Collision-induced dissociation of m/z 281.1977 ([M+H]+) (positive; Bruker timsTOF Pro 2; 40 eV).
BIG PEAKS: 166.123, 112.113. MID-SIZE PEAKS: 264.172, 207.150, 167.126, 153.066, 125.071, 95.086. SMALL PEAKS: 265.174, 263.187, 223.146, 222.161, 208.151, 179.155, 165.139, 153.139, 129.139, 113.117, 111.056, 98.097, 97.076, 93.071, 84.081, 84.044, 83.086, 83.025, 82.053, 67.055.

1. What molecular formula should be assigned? C14H24N4O2
2. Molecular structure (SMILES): Cc1noc(CCCC(=O)N2CCCC(C)C2CN)n1
